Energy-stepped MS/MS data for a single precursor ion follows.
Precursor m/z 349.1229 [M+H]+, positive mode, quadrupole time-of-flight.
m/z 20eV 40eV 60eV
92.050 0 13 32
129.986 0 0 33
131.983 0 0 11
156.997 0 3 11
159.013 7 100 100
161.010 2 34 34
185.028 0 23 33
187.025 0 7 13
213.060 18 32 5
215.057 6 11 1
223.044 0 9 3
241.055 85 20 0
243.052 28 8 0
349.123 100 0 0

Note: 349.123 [C17H19ClFN4O+] is the top peak at low CE, replaced by 159.013 [C6H5ClFN2+] once the energy is high.
{"fragments": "241.055 C11H11ClFN2O+, 213.060 C10H11ClFN2+, 185.028 C8H7ClFN2+, 159.013 C6H5ClFN2+, 156.997 C6H3ClFN2+, 129.986 C5H2ClFN+, 92.050 C6H6N+", "formula": "C17H18ClFN4O", "smiles": "O=C(NCc1cccnc1)C1CCN(c2ncc(Cl)cc2F)CC1"}
